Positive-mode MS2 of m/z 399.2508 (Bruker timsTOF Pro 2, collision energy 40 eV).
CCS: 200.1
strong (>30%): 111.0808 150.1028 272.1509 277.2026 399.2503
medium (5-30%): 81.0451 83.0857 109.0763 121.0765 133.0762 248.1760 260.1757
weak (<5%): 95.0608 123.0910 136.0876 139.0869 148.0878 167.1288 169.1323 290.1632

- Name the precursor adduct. [M+H]+
- Theoretical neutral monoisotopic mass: 398.2430
- Determine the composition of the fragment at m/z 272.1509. C14H18N5O+
- Determine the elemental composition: C21H30N6O2
- From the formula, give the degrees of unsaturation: 10
- Does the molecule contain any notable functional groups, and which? amide, pyrrolidine, imidazole, pyrazole
- Structure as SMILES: C(CC(=O)N1CC(NC(=O)C2(CCC)CC2)C(c2cncn2C)C1)c1cn[nH]c1
